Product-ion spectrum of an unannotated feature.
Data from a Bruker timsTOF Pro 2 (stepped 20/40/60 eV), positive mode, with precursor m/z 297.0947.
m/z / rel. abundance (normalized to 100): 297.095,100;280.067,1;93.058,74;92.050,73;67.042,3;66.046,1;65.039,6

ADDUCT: [M+H]+
FORMULA: C16H10F2N4
GROUPS: aniline nitrogen; nitrile; benzene ring; pyridine; aryl fluoride
SMILES: N#Cc1cnc2c(F)cc(F)cc2c1NCc1cccnc1
